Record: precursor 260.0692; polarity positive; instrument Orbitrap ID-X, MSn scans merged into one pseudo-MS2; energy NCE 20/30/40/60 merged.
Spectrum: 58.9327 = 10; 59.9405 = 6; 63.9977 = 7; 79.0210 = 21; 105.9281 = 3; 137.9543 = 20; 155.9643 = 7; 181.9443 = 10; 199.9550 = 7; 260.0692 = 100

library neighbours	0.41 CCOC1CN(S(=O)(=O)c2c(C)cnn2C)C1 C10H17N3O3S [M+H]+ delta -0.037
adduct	[M+Na]+
candidate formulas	C12H12FNO3 (-0.6 ppm), C7H13ClFN5O (+3.0 ppm), C15H11NO2 (+4.2 ppm); 8 CHNOPSFCl formulas within 5 ppm
formula	C12H12FNO3
precursor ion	C12H12FNNaO3+
